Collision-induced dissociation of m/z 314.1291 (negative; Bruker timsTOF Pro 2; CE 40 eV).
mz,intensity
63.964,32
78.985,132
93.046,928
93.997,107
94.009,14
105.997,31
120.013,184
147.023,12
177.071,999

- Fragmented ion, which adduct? [M-H]-
- Formula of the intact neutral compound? C12H21N5O3S
- Enter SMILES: CC(NC(=O)N1CCCN(S(C)(=O)=O)CC1)c1cn[nH]c1
- Which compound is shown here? 4-methanesulfonyl-N-[1-(1H-pyrazol-4-yl)ethyl]-1,4-diazepane-1-carboxamide
